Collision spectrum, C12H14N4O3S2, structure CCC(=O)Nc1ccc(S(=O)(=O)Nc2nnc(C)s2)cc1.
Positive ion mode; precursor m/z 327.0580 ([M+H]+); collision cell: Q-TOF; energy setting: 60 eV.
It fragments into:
| m/z (Th) | Intensity |
| :-: | :-: |
| 65.0388 | 0.47 |
| 75.0013 | 0.02 |
| 77.0387 | 0.16 |
| 78.0335 | 0.05 |
| 80.0495 | 0.37 |
| 91.0544 | 0.18 |
| 92.0495 | 0.90 |
| 93.0336 | 0.11 |
| 94.0652 | 0.08 |
| 103.0540 | 0.06 |
| 104.0492 | 0.05 |
| 105.0574 | 0.09 |
| 108.0447 | 1.00 |
| 116.0283 | 0.05 |
| 117.0578 | 0.11 |
| 118.0654 | 0.12 |
| 119.0730 | 0.04 |
| 120.0814 | 0.16 |
| 133.0525 | 0.05 |
| 148.0764 | 0.11 |
CCS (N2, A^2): 177.6
